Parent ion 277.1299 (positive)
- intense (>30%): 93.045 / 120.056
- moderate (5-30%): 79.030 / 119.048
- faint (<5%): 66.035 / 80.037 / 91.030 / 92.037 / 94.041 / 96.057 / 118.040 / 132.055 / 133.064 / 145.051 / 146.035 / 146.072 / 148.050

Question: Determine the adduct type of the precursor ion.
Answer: [M+H]+
Question: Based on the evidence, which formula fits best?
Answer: C13H16N4O3
Question: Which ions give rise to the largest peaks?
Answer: 148.050 C7H6N3O+; 146.035 C7H4N3O+; 120.056 C6H6N3+
Question: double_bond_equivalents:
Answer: 8
Question: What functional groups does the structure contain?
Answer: carboxylic acid; amide; imidazole
Question: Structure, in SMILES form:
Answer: CCCCC(NC(=O)c1cnc2cccnn12)C(=O)O
Question: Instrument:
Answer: Bruker timsTOF Pro 2
Question: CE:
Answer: 60 eV
Question: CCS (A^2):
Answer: 170.6
